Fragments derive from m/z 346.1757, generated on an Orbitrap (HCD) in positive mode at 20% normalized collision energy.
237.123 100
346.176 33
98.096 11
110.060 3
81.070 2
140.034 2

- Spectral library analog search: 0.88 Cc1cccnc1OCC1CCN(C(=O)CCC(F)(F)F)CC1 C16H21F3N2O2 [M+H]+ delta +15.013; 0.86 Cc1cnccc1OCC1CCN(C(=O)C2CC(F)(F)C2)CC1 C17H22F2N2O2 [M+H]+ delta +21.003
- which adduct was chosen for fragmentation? [M+H]+
- Composition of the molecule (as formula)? C18H23N3O4
- Formula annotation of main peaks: 237.123 C12H17N2O3+; 110.060 C6H8NO+; 98.096 C6H12N+
- Structure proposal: Cc1cc(OCC2CCCN(C(=O)CN3C(=O)CCC3=O)C2)ccn1
